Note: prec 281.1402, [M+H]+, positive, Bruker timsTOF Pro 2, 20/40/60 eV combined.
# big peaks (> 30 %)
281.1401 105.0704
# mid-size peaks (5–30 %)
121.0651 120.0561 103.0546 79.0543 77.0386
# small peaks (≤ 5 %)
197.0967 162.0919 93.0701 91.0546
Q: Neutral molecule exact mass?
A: 280.1324
Q: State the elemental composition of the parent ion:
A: C16H17N4O+
Q: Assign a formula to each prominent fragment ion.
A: 105.0704 C8H9+; 79.0543 C6H7+; 77.0386 C6H5+
Q: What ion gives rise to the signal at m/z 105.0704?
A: C8H9+
Q: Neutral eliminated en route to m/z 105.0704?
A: C8H8N4O
Q: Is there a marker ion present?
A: 91.0546 = benzyl/tropylium, 77.0386 = phenyl
Q: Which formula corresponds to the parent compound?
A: C16H16N4O
Q: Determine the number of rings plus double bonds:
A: 11
Q: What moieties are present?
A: amide, benzene ring
Q: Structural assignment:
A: Cc1ccc(CNC(=O)Cn2nnc3ccccc32)cc1
